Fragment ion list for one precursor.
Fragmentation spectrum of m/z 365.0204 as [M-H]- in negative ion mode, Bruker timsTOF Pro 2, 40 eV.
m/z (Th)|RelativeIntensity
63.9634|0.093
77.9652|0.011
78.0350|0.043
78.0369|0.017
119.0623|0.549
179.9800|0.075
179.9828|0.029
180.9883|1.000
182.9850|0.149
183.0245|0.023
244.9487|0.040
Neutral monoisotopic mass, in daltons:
366.0263
Parent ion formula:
C16H14ClN2O2S2-
Can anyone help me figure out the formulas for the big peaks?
180.9883 C9H6ClS-; 179.9800 C9H5ClS-; 119.0623 C7H7N2-; 78.0350 C5H4N-; 63.9634 O2S-
Calculated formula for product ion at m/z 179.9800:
C9H5ClS-
Product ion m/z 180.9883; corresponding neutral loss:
C7H8N2O2S
Assigned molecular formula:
C16H15ClN2O2S2
Groups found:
sulfonamide; benzene ring; pyridine; thiophene; aryl chloride
What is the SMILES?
Cc1sc2ccc(Cl)cc2c1S(=O)(=O)NC(C)c1ccccn1
